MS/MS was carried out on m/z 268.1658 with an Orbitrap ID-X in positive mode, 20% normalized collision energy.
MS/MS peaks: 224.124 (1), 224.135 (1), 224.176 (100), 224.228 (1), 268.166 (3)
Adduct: [M+H]+
Formula: C13H21N3O3
Fragments: 224.176 C12H22N3O+
Neutral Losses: CO2 (carbon dioxide) to 224.176
Smiles: C(C)N(CCO)c1cc(C(C)(C)C)nc(C(=O)O)n1
